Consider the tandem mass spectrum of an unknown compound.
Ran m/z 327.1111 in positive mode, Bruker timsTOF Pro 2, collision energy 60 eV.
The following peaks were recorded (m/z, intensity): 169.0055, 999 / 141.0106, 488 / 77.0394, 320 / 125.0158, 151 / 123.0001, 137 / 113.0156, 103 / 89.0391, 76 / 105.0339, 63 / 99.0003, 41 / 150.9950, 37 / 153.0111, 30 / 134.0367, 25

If [M+H]+ is correct, the neutral compound is 327.1111 - 1.0073 = 326.1038 Da.
Accurate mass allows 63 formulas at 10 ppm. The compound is C15H19ClN2O4 (+1.5 ppm, 7 rings plus double bonds).
Fragment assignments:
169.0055 C8H6ClO2+, loss of C7H14N2O2
141.0106 C7H6ClO+, loss of C8H14N2O3
125.0158 C7H6Cl+, loss of C8H14N2O4; chlorobenzyl
123.0001 C7H4Cl+, loss of C8H16N2O4
113.0156 C6H6Cl+, loss of C9H14N2O4
89.0391 C7H5+, loss of C8H15ClN2O4
77.0394 C6H5+, loss of C9H15ClN2O4; phenyl
Annotation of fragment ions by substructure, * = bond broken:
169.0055 *Cc1cc(C(=O)O)ccc1Cl
141.0106 *C(=O)c1ccc(Cl)c(*)c1
125.0158 *Cc1cc(*)ccc1Cl
123.0001 *Cc1cc(*)ccc1Cl
Assigned: 4-chloro-3-{[2-(acetamidomethyl)morpholin-4-yl]methyl}benzoic acid / C15H19ClN2O4 / CC(=O)NCC1CN(Cc2cc(C(=O)O)ccc2Cl)CCO1
